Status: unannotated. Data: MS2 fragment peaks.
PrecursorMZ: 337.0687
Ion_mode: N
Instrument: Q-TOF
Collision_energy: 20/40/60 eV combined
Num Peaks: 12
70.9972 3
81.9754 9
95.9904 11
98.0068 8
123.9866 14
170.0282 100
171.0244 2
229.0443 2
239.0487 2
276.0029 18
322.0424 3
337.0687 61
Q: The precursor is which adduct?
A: [M-H]-
Q: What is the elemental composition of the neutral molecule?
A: C15H18N2O3S2
Q: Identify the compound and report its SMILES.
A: CCOC(=O)c1sc(C(C)NC(=O)c2cscc2C)nc1C
